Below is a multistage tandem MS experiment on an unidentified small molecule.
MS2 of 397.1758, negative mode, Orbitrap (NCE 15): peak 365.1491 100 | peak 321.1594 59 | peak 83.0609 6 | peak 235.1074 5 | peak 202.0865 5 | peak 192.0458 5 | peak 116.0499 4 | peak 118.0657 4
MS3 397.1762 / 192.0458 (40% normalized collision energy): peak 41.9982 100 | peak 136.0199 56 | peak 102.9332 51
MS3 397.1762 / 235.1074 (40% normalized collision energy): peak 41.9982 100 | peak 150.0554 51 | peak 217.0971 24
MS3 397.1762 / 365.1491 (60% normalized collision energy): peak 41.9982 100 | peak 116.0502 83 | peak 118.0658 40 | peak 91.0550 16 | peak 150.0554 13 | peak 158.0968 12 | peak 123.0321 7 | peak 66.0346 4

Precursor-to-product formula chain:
C22H25N2O5-, minus C10H10O2 gives C12H15N2O3-
C22H25N2O5-, minus CH4O gives C21H21N2O4-
Question: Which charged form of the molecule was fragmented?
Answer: [M-H]-
Question: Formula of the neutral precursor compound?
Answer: C22H26N2O5
Question: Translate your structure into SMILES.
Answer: COC(=O)C(Cc1ccccc1)NC(=O)CCCNC(=O)c1cccc(OC)c1
